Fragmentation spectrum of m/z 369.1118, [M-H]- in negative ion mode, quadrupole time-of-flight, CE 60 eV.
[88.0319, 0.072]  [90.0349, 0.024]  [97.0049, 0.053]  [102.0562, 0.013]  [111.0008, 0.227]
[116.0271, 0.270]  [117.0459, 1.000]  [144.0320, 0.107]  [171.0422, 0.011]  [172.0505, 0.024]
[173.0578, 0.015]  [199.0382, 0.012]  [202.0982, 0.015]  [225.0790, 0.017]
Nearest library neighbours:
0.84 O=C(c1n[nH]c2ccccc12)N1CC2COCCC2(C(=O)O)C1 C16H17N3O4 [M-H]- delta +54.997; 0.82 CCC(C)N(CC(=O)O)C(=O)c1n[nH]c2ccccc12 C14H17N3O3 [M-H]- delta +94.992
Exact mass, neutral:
370.1197
Give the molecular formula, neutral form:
C19H19ClN4O2
Compute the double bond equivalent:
12
Resolved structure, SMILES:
CCN(CC(=O)NCc1ccc(Cl)cc1)C(=O)c1n[nH]c2ccccc12
